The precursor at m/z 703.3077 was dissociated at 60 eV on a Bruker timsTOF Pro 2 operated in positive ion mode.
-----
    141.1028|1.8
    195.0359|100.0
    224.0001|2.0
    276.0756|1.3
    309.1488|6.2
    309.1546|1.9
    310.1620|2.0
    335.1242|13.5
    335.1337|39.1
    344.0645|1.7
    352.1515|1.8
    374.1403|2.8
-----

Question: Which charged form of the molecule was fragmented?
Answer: [2M+H]+
Question: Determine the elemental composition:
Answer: C16H19F2N5O2
Question: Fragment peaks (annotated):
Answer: 195.0359 C9H5F2N2O+
Question: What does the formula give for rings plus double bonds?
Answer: 9
Question: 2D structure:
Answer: [nH]1c(C(F)F)nc2cc(C(=O)NCC3CCCN(C(N)=O)C3)ccc12
